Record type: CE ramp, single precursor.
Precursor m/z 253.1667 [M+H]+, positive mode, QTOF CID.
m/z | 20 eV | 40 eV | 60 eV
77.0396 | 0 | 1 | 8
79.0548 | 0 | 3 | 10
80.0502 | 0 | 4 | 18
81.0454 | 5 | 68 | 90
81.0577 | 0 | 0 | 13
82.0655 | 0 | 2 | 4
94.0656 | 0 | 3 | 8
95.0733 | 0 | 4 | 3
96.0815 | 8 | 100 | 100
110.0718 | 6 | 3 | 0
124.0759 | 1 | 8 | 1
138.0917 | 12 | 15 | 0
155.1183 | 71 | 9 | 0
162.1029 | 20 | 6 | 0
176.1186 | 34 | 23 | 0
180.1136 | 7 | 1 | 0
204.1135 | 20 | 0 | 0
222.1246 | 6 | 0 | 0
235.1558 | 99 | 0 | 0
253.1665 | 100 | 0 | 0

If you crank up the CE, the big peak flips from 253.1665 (C12H21N4O2+) to 96.0815 (C6H10N+).
Question: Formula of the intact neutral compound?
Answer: C12H20N4O2
Question: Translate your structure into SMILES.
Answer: CNC(=O)CC1(O)CCCN(Cc2cc[nH]n2)C1
